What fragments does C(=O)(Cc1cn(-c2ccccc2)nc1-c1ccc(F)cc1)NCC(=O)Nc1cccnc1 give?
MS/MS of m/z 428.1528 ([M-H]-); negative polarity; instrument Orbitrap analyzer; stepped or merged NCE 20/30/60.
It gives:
Abundant [> 30 %]: 93.0453 [C5H5N2-]; 150.0667 [C7H8N3O-]
Less abundant [5–30 %]: 334.0997 [C19H13FN3O2-]; 428.1530 [C24H19FN5O2-]
